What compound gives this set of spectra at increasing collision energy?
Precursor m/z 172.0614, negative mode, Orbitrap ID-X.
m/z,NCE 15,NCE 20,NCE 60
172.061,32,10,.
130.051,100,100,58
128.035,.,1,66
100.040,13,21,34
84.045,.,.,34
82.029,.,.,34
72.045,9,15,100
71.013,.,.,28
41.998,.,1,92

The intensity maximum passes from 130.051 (C5H8NO3-) at low energy to 72.045 (C3H6NO-) at high energy.
Q: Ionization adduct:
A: [M-H]-
Q: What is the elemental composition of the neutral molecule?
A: C7H11NO4
Q: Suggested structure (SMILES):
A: CC(=O)N1CC(O)CC1C(=O)O
